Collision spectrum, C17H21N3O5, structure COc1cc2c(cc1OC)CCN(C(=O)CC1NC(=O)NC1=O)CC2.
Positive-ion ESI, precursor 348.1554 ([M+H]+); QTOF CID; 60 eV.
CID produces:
191.107 (21.9) [C12H15O2+] 176.083 (70.7) 164.082 (29.2) [C8H10N3O+] 163.076 (57.4) [C10H11O2+] 161.060 (37.1) [C10H9O2+]
160.089 (100.0) 159.080 (30.8) [C11H11O+] 145.065 (63.8) [C10H9O+] 133.065 (22.5) [C9H9O+] 129.070 (21.3) [C10H9+]
117.070 (21.2) [C9H9+] 91.054 (20.8) [C7H7+]
Ion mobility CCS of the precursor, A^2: 173.2
